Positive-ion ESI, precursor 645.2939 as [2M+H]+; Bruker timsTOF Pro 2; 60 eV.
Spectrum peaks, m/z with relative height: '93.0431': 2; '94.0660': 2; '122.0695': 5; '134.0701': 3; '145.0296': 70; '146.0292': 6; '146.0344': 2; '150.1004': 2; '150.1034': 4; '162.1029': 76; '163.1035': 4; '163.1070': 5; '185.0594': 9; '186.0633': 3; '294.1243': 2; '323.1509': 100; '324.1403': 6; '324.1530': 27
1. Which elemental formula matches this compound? C18H18N4O2
2. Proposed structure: O=C(NCc1nnc(C2CC2)n1C1CC1)c1coc2ccccc12
3. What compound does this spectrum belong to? N-[(4,5-dicyclopropyl-4H-1,2,4-triazol-3-yl)methyl]-1-benzofuran-3-carboxamide
